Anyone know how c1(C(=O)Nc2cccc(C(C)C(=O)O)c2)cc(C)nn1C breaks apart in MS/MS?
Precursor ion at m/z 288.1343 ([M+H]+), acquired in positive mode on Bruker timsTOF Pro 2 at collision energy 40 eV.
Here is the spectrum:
strong (>30%): 97.076 [C5H9N2+] 123.056 [C6H7N2O+] 242.129 [C14H16N3O+]
medium (5-30%): 103.055 [C8H7+] 146.060 [C9H8NO+] 128.050 [C9H6N+] 118.066 [C8H8N+] 119.050 [C8H7O+] 91.055 [C7H7+]
weak (<5%): 77.040 [C6H5+] 136.076 [C8H10NO+] 108.081 [C7H10N+] 210.104 [C13H12N3+]
CCS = 162.8
